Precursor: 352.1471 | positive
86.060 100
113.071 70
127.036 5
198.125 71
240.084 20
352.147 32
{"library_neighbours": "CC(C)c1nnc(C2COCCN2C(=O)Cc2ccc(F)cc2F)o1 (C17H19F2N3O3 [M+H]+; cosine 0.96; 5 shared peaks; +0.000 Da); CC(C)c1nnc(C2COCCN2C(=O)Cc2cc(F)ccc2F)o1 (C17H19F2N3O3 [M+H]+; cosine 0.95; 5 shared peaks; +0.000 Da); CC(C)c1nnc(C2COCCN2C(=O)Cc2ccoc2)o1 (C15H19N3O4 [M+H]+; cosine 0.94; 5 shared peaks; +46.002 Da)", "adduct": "[M+H]+", "neutral_mass": "351.1394", "formula": "C17H19F2N3O3", "name": "2-(2,3-difluorophenyl)-1-{3-[5-(propan-2-yl)-1,3,4-oxadiazol-2-yl]morpholin-4-yl}ethan-1-one", "smiles": "CC(C)c1nnc(C2COCCN2C(=O)Cc2cccc(F)c2F)o1", "instrument": "Bruker timsTOF Pro 2", "collision_energy": "20 eV", "ccs": "174.9"}
